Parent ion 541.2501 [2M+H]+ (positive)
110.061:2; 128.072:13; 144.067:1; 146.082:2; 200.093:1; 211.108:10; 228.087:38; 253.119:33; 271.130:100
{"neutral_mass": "270.1216", "formula": "C12H18N2O5", "fragments": "271.130 C12H19N2O5+; 253.119 C12H17N2O4+; 228.087 C10H14NO5+; 211.108 C10H15N2O3+; 128.072 C6H10NO2+", "groups": "carboxylic acid, amide, lactam, morpholine", "smiles": "CN1CC(C(=O)N2CCOC(CC(=O)O)C2)CC1=O", "instrument": "Bruker timsTOF Pro 2", "collision_energy": "40 eV", "ccs": "219.0"}
